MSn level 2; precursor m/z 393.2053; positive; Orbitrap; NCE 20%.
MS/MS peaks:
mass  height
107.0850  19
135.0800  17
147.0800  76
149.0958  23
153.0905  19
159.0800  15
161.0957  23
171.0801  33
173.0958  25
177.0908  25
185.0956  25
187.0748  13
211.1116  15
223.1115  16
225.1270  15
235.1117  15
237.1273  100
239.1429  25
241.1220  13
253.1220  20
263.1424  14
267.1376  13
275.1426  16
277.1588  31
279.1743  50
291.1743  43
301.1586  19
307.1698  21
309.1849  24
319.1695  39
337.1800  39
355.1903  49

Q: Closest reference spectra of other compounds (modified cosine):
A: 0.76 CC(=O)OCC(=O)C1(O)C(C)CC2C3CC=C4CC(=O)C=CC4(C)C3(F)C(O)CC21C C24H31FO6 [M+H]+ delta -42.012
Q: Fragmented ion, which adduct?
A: [M+H]+
Q: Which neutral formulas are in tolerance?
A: C17H29F5O4 (-1.5 ppm), C18H28N6O2S (-3.6 ppm), C19H33ClO6 (+3.7 ppm), C22H29FO5 (-4.8 ppm); 44 CHNOPSFCl formulas within 5 ppm
Q: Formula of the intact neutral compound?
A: C22H29FO5
Q: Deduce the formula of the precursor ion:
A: C22H30FO5+
Q: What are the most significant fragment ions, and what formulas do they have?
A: 355.1903 C22H27O4+; 337.1800 C22H25O3+; 319.1695 C22H23O2+; 279.1743 C20H23O+; 277.1588 C20H21O+; 237.1273 C17H17O+; 171.0801 C12H11O+; 147.0800 C10H11O+
Q: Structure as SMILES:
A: CC1CC2C3CCC4=CC(=O)C=CC4(C)C3(F)C(O)CC2(C)C1(O)C(=O)CO
